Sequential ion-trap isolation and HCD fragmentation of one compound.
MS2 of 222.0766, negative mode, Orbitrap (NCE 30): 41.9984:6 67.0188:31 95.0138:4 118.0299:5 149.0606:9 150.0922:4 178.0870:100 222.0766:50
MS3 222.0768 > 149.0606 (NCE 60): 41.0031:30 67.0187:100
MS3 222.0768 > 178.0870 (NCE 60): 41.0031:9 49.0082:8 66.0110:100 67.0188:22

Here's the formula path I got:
C11H12NO4- -(C2H3NO2)-> C9H9O2-
C11H12NO4- -(CO2)-> C10H12NO2-
Question: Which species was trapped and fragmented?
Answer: [M-H]-
Question: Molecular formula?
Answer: C11H13NO4
Question: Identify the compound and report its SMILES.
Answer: O=C(O)C1CCN(C(=O)c2ccco2)CC1
